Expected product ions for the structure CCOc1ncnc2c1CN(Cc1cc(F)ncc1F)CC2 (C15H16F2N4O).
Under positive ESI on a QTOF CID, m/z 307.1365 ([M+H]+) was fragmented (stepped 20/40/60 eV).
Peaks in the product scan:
68.050,7(C4H6N+) 95.061,4(C5H7N2+) 96.045,16 123.056,100(C6H7N2O+) 128.031,4(C6H4F2N+) 151.087,84(C8H11N2O+) 279.105,2(C13H13F2N4O+) 307.136,36(C15H17F2N4O+)
CCS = 171.1
